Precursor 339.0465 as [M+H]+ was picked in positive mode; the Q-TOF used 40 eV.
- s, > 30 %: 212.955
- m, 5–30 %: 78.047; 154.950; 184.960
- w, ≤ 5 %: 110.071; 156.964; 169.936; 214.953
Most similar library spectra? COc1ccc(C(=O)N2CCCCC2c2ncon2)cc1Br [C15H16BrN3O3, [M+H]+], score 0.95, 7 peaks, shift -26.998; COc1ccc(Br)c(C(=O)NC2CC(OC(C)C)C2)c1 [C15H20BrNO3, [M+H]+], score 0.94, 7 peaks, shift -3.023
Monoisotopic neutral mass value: 338.0378
Chemical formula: C13H15BrN4O2
Give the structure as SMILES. CCn1cnnc1CNC(=O)c1ccc(OC)c(Br)c1
What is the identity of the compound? 3-bromo-N-[(4-ethyl-4H-1,2,4-triazol-3-yl)methyl]-4-methoxybenzamide
